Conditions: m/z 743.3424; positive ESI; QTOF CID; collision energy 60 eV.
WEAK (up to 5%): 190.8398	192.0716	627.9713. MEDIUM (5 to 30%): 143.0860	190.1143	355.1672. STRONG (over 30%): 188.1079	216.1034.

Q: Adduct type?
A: [2M+H]+
Q: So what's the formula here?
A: C20H25N3O2S
Q: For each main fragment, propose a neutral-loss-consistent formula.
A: 216.1034 C13H14NO2+; 188.1079 C12H14NO+; 143.0860 C11H11+
Q: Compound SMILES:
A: CC(C)(C)c1cnc(NC(=O)C(c2ccccc2)N2CCCCC2=O)s1
